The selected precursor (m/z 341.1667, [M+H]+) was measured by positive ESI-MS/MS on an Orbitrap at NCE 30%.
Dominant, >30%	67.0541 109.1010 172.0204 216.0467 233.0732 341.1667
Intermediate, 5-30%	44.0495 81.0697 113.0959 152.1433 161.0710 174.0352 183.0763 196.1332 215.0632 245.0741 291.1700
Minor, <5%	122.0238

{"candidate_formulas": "C21H25O2P (+0.6 ppm), C15H24F4N2S (-0.6 ppm), C17H22F2N2O3 (-1.3 ppm), C20H21FN2O2 (+2.1 ppm), C20H24N2OS (-4.4 ppm); 24 CHNOPSFCl formulas within 5 ppm", "formula": "C17H22F2N2O3", "groups": "amide, pyridine, morpholine", "smiles": "O=C(c1ccc(OC(F)F)nc1)N1CCOC2(CCCCCC2)C1"}
